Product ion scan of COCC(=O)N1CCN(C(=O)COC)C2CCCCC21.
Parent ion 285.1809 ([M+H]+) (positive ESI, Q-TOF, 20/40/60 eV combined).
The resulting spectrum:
strong (>30%): 285.181 [C14H25N2O4+] 225.160 [C12H21N2O2+] 116.071 [C5H10NO2+]
medium (5-30%): 213.160 [C11H21N2O2+] 205.119 [C8H17N2O4+] 196.134 [C11H18NO2+] 195.150 [C11H19N2O+] 187.108 [C8H15N2O3+] 170.118 [C9H16NO2+] 124.113 [C8H14N+] 115.087 [C5H11N2O+] 110.097 [C7H12N+] 81.070 [C6H9+] 79.055 [C6H7+]
weak (<5%): 165.139 [C10H17N2+] 142.123 [C8H16NO+] 130.086 [C6H12NO2+]
